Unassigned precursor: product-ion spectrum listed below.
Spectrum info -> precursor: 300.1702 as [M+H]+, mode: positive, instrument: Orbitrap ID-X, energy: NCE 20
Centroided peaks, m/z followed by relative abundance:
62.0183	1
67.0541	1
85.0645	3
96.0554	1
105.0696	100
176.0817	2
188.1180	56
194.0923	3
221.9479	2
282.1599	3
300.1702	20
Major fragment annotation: 194.0923 C9H12N3O2+; 188.1180 C11H14N3+; 105.0696 C8H9+; 85.0645 C5H9O+. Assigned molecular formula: C17H21N3O2. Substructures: amide; benzene ring; pyrazole. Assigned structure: Cc1cccc(Cn2nccc2NC(=O)C2CCOCC2)c1.
